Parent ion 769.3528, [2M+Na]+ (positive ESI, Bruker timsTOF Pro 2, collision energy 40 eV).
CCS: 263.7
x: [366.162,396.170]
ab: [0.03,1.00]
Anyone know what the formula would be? C20H24FN3O3. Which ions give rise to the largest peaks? 396.170 C20H24FN3NaO3+.
